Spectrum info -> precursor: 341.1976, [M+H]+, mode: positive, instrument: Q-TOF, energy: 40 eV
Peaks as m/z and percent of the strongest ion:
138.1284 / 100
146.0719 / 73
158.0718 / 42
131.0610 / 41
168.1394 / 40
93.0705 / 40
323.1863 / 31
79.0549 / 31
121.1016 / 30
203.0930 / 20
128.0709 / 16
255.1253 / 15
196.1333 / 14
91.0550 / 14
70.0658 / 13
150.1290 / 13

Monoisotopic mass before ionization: 340.1899. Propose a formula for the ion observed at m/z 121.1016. C9H13+. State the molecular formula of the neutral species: C19H24N4O2. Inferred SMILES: C1(C2CCCN2C(=O)Cn2cnc(-c3ccccc3)n2)CCCC1O.
